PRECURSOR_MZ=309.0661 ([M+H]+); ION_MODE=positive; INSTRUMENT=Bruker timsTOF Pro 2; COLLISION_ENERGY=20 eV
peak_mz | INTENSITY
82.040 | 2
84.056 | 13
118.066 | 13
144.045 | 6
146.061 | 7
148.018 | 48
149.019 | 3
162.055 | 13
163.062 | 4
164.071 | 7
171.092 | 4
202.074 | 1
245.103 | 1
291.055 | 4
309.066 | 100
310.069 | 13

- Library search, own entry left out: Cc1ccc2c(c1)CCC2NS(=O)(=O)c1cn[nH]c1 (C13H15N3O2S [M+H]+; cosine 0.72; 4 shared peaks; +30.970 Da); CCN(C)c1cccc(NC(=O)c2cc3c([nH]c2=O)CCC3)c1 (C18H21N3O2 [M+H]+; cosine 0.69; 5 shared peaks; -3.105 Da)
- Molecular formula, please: C12H12N4O4S
- Fragment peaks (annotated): 291.055 C12H11N4O3S+, 164.071 C9H10NO2+, 162.055 C9H8NO2+, 146.061 C9H8NO+, 144.045 C9H6NO+, 118.066 C8H8N+, 84.056 C3H6N3+
- Annotated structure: Cn1nncc1S(=O)(=O)N1CCc2cc(C(=O)O)ccc21
